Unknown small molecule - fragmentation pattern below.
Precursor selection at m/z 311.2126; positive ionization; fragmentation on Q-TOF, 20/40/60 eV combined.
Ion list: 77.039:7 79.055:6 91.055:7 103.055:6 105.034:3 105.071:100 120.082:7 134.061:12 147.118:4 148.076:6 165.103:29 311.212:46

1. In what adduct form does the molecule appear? [M+H]+
2. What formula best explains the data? C20H26N2O
3. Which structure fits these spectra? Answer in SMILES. CCC(Cc1ccc(C)cc1)N(C)C(=O)c1ccc(CN)cc1
4. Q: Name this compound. 4-(aminomethyl)-N-methyl-N-[1-(4-methylphenyl)butan-2-yl]benzamide
